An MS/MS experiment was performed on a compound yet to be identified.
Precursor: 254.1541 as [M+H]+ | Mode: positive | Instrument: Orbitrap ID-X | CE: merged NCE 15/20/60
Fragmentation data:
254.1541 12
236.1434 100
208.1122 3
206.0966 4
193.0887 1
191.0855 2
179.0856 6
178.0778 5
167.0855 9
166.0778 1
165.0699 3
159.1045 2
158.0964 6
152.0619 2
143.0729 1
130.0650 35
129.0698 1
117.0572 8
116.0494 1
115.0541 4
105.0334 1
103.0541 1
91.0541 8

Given [M+H]+, one obtains M = 254.1541 - 1.0073 = 253.1468 Da.
Formula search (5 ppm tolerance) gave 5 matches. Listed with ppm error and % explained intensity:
C9H21ClFN5 -0.5 ppm, 0%
C17H19NO +0.6 ppm, 97%
C7H17F2N7O +2.2 ppm, 84%
C9H23N3O3S +3.2 ppm, 0%
C14H20FNO2 -3.9 ppm, 10%
Top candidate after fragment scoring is C17H19NO at +0.6 ppm with RDBE 9.
Product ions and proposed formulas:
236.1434 C17H18N+, loss of water (H2O)
206.0966 C15H12N+, loss of C2H8O
179.0856 C14H11+, loss of C3H9NO
178.0778 C14H10+, loss of C3H10NO
167.0855 C13H11+, loss of C4H9NO
158.0964 C11H12N+, loss of C6H8O
130.0650 C9H8N+, loss of C8H12O
117.0572 C8H7N+, loss of C9H13O
91.0541 C7H7+, loss of C10H13NO
Annotated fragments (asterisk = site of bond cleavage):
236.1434 *C(c1ccccc1)(c1ccccc1)C1CCCN1
167.0855 *C(*)(c1ccccc1)c1ccccc1
Assigned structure c1ccccc1C(O)(c1ccccc1)C1CCCN1; molecular formula C17H19NO.
